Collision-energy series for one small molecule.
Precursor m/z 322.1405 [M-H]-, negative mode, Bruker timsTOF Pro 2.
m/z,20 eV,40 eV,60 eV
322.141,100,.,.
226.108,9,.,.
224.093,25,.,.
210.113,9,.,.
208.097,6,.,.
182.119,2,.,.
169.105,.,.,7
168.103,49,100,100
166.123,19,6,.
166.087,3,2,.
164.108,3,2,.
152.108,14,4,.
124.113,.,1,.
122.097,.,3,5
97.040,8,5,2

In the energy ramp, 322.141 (C15H20N3O5-) starts as the base peak and 168.103 (C9H14NO2-) ends as it.
fragments: 224.093 C11H14NO4-; 168.103 C9H14NO2-; 166.123 C10H16NO-; 152.108 C9H14NO-
formula: C15H21N3O5
smiles: Cc1noc(COCC(=O)N2C(C(=O)O)CC3CCCCC32)n1
